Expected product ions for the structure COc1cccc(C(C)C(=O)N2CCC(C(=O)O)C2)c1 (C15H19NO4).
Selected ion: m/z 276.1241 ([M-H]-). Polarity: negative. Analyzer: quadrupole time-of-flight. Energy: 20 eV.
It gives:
276.124 = 100 = C15H18NO4- | 114.055 = 84 = C5H8NO2- | 135.081 = 27 = C9H11O- | 232.133 = 14 = C14H18NO2-
Ion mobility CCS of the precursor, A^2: 177.5
